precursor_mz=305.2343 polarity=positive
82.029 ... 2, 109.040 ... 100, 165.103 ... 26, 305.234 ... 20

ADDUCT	[M+H]+
CANDIDATE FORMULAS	C14H29FN4O2 (-1.4 ppm), C17H28N4O (+2.3 ppm), C15H33N2O2P (-3.1 ppm), C16H33ClN2O (-3.7 ppm), C17H36S2 (+3.9 ppm); 8 CHNOPSFCl formulas within 10 ppm
FORMULA	C17H28N4O
FRAGMENTS	165.103 C9H13N2O+, 109.040 C5H5N2O+
SMILES	n1cc(C(=O)N2CCN3CCCCC3C2)c(C)n1C(C)(C)C
INSTRUMENT	Bruker timsTOF Pro 2
COLLISION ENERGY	20/40/60 eV combined
CCS	181.7
